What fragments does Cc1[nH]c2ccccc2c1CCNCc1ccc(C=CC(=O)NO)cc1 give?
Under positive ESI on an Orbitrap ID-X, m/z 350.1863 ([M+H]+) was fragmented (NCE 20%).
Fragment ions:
158.096 [100] = C11H12N+
176.070 [7] = C10H10NO2+
146.096 [4] = C10H12N+
333.159 [2] = C21H21N2O2+
